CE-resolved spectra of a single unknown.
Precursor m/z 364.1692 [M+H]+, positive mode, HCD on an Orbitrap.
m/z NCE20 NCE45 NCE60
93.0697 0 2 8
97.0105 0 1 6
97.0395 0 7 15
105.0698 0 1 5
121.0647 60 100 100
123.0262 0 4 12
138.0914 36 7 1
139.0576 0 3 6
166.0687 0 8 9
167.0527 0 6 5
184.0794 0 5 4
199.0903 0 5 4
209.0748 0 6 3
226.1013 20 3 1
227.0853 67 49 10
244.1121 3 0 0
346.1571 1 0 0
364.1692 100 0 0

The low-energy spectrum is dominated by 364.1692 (C18H26N3O3S+), the high-energy spectrum by 121.0647 (C8H9O+).
{"fragments": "226.1013 C10H16N3OS+; 138.0914 C8H12NO+; 123.0262 C7H7S+; 121.0647 C8H9O+; 97.0395 C4H5N2O+", "formula": "C18H25N3O3S", "class": "Organoheterocyclic compounds / Biotin and derivatives", "smiles": "C(CNC(=O)CCCCC1SCC2NC(=O)NC21)c1ccc(O)cc1", "name": "Biotinyl tyramide"}
